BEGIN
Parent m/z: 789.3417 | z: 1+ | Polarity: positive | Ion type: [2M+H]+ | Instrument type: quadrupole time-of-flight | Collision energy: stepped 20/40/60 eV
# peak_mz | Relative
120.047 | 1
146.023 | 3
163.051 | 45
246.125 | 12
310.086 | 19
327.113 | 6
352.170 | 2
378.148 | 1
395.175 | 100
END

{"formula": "C18H26N4O4S", "precursor_ion": "C36H53N8O8S2+", "smiles": "NC(=O)Nc1cccc(C(=O)N2CCCC(S(=O)(=O)NC3CCCC3)C2)c1"}
